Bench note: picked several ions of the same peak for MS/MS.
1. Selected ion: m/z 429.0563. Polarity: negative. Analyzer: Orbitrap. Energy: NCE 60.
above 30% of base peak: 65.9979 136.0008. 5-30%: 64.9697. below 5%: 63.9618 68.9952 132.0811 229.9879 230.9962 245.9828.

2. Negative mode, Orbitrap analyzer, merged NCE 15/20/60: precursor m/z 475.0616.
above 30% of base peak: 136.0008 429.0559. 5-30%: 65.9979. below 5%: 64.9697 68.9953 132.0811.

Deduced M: 430.0636 from 429.0563 as [M-H]-, 430.0634 from 475.0616 as [M+HCOO]-.
1. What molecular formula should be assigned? C18H17F3N2O3S2
2. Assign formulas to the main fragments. from the [M-H]- precursor, 65.9979 C3NO-; 64.9697 HO2S-
3. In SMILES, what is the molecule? Cc1sc(-c2cc(C(F)(F)F)on2)cc1S(=O)(=O)NCC(C)c1ccccc1
